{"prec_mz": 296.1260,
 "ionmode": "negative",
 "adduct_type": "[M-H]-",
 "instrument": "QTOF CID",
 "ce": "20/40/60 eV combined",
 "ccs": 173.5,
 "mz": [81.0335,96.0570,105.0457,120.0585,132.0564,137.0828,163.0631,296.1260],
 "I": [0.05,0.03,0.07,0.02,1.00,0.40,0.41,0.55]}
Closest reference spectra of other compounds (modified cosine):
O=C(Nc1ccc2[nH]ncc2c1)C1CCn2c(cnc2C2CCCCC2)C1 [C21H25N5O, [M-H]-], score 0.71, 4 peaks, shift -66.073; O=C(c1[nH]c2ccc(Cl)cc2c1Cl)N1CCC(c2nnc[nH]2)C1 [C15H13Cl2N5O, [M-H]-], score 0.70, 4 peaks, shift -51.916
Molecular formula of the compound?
C14H15N7O
What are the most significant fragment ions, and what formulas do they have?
163.0631 C7H7N4O-, 137.0828 C6H9N4-, 132.0564 C7H6N3-
Structure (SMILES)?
n1cc(NC(=O)NC2CCc3ncnn3C2)c2ccccn12
